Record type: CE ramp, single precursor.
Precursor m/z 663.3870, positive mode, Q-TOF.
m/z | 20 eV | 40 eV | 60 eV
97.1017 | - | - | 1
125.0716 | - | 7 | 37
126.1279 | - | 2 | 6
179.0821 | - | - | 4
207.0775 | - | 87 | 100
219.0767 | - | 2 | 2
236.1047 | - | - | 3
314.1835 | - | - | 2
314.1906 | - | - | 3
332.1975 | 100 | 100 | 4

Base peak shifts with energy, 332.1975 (C18H26N3O3+) first, then 207.0775 (C10H11N2O3+) at the top of the ramp.
Q: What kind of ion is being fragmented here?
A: [2M+H]+
Q: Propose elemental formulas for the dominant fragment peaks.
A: 332.1975 C18H26N3O3+, 207.0775 C10H11N2O3+, 125.0716 C6H9N2O+
Q: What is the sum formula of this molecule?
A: C18H25N3O3
Q: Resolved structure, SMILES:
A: c1cc(OC)c(NC(=O)C2CC(=O)N(C3CCC(C)CC3)C2)cn1
